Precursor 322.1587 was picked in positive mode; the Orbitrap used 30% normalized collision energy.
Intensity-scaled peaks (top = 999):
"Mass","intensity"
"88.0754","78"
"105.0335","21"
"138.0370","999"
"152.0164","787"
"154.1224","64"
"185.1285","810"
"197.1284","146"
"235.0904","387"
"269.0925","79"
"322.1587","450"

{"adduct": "[M+H]+", "neutral_mass": "321.1511", "candidate_formulas": "C16H20F5N (-0.5 ppm), C16H23N3O2S (+1.0 ppm), C11H18F3N7O (-3.3 ppm); 16 CHNOPSFCl formulas within 5 ppm", "formula": "C16H23N3O2S", "precursor_ion": "C16H24N3O2S+", "smiles": "O=C(C1CN(Cc2nc3c(s2)CCC3)CCO1)N1CCCC1"}
